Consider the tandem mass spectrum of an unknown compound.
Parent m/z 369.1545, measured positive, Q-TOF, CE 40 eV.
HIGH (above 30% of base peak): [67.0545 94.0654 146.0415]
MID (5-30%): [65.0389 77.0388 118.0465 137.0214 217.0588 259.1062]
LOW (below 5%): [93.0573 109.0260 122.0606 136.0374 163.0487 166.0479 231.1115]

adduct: [M+H]+
neutral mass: 368.1460
precursor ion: C17H20F3N4O2+
fragments: 259.1062 C12H14F3N2O+, 217.0588 C9H8F3N2O+, 146.0415 C6H6F2NO+, 118.0465 C5H6F2N+, 94.0654 C6H8N+, 77.0388 C6H5+, 67.0545 C5H7+, 65.0389 C5H5+
formula: C17H19F3N4O2
rdbe: 9
groups: amide; nitrile; pyrrolidine; trifluoromethyl
smiles: CC1CC(C#N)(C(=O)N2CCC(c3nc(C4CC4)no3)(C(F)(F)F)C2)C1
